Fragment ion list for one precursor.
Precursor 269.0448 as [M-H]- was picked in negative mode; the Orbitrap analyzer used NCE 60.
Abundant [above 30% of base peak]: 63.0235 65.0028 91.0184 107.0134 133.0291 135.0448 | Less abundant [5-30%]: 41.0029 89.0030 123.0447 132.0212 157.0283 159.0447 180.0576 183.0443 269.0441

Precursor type [M-H]-; M(neutral) = 269.0448 + 1.0073 = 270.0521 Da.
With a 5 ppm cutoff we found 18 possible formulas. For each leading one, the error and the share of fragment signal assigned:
C10H11ClN4O3 +0.4 ppm, 96%
C13H12F2O2S -2.0 ppm, 97%
C15H10O5 -2.8 ppm, 97%
Parsimony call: C15H10O5 (-2.8 ppm, RDBE 11) beats C13H12F2O2S, which covers the fragments equally but needs more heteroatom kinds.
Which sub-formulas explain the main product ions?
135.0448 C8H7O2-, loss of C7H2O3
133.0291 C8H5O2-, loss of C7H4O3
132.0212 C8H4O2-, loss of C7H5O3
91.0184 C6H3O-, loss of C9H6O4
63.0235 C5H3-, loss of C10H6O5
Bond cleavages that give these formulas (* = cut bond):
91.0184 *c1ccc(O)cc1
The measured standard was genistein (C15H10O5), SMILES O=c1c(-c2ccc(O)cc2)coc2cc(O)cc(O)c12.
Which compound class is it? Phenylpropanoids and polyketides > Isoflavonoids > Isoflav-2-enes
